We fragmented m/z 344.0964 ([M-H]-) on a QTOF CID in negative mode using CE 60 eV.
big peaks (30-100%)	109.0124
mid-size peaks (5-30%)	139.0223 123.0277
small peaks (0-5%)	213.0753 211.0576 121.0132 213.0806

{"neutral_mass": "345.1035", "formula": "C18H19NO4S", "precursor_ion": "C18H18NO4S-", "fragments": "139.0223 C7H7OS-; 123.0277 C7H7S-; 109.0124 C6H5S-", "smiles": "c1cc(C)ccc1CN(CC(=O)O)C(=O)c1cc2c(s1)CCOC2"}
